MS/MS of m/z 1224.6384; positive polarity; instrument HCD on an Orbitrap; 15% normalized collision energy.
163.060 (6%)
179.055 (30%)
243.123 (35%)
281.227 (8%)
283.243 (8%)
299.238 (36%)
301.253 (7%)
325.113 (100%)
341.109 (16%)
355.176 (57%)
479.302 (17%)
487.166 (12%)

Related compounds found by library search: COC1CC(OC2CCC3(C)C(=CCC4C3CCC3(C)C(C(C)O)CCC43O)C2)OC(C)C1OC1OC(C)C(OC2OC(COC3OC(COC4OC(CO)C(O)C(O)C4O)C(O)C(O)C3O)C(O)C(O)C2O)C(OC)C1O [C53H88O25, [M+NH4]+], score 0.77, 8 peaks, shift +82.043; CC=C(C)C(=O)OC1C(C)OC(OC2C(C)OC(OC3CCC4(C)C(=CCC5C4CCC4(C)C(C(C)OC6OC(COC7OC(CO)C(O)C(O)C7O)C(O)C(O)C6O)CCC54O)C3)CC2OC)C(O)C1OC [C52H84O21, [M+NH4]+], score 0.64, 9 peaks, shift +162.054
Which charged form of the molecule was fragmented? [M+NH4]+
Molecular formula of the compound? C58H94O26
Q: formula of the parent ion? C58H98NO26+
m/z 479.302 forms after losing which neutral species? C31H55NO19
Can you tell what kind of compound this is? Steroidal glycosides
SMILES: C1(C(C)OC2OC(COC3OC(COC4OC(CO)C(O)C(O)C4O)C(O)C(O)C3O)C(O)C(O)C2O)CCC2(O)C3CC=C4CC(OC5CC(OC)C(OC6OC(C)C(OC(=O)C(C)=CC)C(OC)C6O)C(C)O5)CCC4(C)C3CCC12C
Compound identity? Hoodigoside L
Which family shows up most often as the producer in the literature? Apocynaceae
